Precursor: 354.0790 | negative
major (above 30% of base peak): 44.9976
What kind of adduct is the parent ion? [M+HCOO]-
Give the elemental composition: C15H13F2NO4
Fragment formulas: 44.9976 CHO2-
Chemical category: Quinolones and derivatives
Structure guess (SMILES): CCOC(=O)c1cn2c3c(c(F)c(F)cc3c1=O)OCC2C
Which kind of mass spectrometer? Orbitrap ID-X
Which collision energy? NCE 20
